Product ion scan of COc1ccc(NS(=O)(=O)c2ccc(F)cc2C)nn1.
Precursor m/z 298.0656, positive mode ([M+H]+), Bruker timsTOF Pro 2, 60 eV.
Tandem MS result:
FAINT: [94.040]
MODERATE: [122.035 / 89.039 / 79.030]
INTENSE: [124.051 / 109.046 / 96.056 / 83.029]
